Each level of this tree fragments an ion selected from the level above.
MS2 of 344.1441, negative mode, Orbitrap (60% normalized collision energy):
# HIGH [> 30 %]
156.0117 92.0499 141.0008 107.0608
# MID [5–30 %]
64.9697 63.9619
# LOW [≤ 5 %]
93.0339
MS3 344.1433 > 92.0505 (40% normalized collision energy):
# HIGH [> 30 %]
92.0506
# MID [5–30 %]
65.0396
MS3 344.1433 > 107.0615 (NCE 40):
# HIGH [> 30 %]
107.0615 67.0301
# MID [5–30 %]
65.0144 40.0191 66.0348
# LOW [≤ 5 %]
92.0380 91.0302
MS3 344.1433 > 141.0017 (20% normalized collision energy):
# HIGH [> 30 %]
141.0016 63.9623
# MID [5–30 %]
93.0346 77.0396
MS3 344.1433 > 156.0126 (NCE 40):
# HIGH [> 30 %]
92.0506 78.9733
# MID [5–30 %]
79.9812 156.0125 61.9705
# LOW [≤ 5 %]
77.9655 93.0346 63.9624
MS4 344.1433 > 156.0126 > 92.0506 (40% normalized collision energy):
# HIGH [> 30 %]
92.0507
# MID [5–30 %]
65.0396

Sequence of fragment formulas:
C18H22N3O2S- -(C12H16N2O2S)-> C6H6N-
C18H22N3O2S- -(C12H15NO2S)-> C6H7N2-
C18H22N3O2S- -(C12H17N3)-> C6H5O2S-
C18H22N3O2S- -(C12H16N2)-> C6H6NO2S- -(O2S)-> C6H6N-
Question: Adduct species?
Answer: [M-H]-
Question: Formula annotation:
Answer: C18H23N3O2S
Question: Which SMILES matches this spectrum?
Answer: C(NS(=O)(=O)c1ccccc1)C1CCN(c2ccnc(C)c2)CC1
